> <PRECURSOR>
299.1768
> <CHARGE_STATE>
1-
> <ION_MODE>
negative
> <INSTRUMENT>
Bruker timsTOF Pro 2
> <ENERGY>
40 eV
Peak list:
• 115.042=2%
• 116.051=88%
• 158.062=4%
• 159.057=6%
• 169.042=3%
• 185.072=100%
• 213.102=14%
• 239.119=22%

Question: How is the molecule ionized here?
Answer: [M-H]-
Question: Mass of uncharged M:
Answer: 300.1838
Question: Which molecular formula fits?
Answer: C18H24N2O2
Question: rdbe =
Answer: 8
Question: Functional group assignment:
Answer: amide; benzene ring; indole
Question: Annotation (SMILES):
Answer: CC(C)OC1CC(NC(=O)c2cccc3cc[nH]c23)C1(C)C
